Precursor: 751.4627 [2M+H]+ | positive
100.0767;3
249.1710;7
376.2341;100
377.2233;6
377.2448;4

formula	C19H29N5O3
smiles	CC1OCCNC1C(=O)N1CCC(c2nccc(N3CCOCC3)n2)CC1
instrument	Bruker timsTOF Pro 2
collision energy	40 eV
ccs	271.4
